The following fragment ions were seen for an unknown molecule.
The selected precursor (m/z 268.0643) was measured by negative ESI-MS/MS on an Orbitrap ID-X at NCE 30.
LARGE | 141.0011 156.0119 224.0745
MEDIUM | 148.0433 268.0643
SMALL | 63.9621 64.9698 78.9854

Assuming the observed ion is [M-H]-, M is 268.0643 + 1.0073 = 269.0716 Da.
The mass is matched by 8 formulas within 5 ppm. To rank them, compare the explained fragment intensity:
C12H15NO4S -2.2 ppm, 100%
C10H9F2N5O2 -3.2 ppm, 61%
C7H16ClN5O2S +0.9 ppm, 56%
C15H12ClN3 -1.5 ppm, 0%
C10H9F2N5O2 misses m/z 141.0011; C12H15NO4S gets it as C6H5O2S-.
Final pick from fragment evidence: C12H15NO4S, at -2.2 ppm, RDBE 6.
Product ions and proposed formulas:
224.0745 C11H14NO2S-, loss of carbon dioxide (CO2)
156.0119 C6H6NO2S-, loss of C6H8O2
148.0433 C5H10NO2S-, loss of C7H4O2
141.0011 C6H5O2S-, loss of C6H9NO2
63.9621 O2S-, loss of C12H14NO2
This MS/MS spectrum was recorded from O=S(=O)(c1ccccc1)N1CCC(C(=O)O)CC1, which has the formula C12H15NO4S.
